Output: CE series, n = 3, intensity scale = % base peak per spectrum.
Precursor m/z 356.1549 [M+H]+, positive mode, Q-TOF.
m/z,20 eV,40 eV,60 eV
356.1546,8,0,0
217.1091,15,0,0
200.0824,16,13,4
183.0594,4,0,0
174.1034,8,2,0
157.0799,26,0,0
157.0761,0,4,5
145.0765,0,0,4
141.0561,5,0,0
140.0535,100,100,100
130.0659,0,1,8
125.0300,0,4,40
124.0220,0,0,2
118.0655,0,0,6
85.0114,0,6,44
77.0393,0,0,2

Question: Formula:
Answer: C18H21N5OS
Question: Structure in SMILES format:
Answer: CCc1nc(C(C)NC(=O)Nc2cnn(-c3ccccc3)c2C)cs1
